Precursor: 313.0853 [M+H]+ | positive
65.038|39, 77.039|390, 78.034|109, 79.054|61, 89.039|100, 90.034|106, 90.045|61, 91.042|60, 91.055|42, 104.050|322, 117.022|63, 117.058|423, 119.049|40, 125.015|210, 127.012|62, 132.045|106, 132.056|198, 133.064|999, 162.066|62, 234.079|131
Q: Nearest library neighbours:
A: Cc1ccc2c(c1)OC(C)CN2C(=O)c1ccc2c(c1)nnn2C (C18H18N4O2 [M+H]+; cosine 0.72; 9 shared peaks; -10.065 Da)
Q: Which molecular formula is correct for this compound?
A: C16H13ClN4O
Q: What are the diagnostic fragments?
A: 125.015 = chlorobenzyl; 91.055 = benzyl/tropylium; 77.039 = phenyl
Q: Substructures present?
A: amide; benzene ring; aryl chloride
Q: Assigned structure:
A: Cn1nnc2cc(C(=O)N3Cc4cccc(Cl)c4C3)ccc21
Q: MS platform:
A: Bruker timsTOF Pro 2
Q: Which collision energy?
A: 60 eV
Q: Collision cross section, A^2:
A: 177.4
